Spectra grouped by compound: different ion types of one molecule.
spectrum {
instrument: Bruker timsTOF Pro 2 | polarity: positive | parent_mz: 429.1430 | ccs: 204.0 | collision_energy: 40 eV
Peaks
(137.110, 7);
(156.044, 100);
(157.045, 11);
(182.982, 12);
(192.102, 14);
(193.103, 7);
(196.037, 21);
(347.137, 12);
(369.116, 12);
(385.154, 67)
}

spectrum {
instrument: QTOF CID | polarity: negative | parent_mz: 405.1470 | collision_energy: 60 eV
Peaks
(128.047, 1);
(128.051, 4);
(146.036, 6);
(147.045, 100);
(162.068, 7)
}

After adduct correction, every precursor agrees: 406.1538 from 429.1430 as [M+Na]+, 406.1543 from 405.1470 as [M-H]-.
{"formula": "C23H22N2O5", "fragments": "from the [M-H]- precursor, 162.068 C10H10O2-; 147.045 C9H7O2-; 128.051 C9H6N-", "name": "2-[6,7-dimethoxy-2-(quinoline-8-carbonyl)-1,2,3,4-tetrahydroisoquinolin-1-yl]acetic acid", "smiles": "C(C(=O)O)C1c2cc(OC)c(OC)cc2CCN1C(=O)c1cccc2cccnc12"}
